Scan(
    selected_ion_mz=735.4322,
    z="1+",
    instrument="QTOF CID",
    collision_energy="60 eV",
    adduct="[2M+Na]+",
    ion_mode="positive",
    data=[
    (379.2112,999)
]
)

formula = C20H28N4O2
fragments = 379.2112 C20H28N4NaO2+
